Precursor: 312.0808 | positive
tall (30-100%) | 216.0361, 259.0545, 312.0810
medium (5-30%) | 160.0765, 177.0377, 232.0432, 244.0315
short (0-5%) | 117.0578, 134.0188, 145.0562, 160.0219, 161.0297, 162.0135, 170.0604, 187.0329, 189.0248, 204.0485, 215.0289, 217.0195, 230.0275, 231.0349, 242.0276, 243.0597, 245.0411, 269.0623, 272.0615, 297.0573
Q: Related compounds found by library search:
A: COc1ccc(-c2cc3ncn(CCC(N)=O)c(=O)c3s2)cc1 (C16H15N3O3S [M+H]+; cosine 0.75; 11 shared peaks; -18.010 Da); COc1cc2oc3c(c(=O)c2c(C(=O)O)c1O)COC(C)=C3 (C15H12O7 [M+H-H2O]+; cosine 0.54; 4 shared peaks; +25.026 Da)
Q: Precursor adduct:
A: [M+H]+
Q: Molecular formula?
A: C16H13N3O2S
Q: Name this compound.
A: 3-[6-(4-methoxyphenyl)-4-oxo-3H,4H-thieno[3,2-d]pyrimidin-3-yl]propanenitrile
Q: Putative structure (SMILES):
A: COc1ccc(-c2cc3ncn(CCC#N)c(=O)c3s2)cc1
Q: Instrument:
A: Bruker timsTOF Pro 2
Q: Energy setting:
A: 20/40/60 eV combined
Q: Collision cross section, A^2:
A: 174.6
